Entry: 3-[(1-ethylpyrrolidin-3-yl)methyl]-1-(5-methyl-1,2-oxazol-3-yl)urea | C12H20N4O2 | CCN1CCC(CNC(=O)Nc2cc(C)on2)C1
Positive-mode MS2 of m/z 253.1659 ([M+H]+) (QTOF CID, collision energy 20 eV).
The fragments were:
mz,intensity
99.055,15
110.097,2
112.113,2
125.035,3
129.139,20
155.119,100
253.167,43
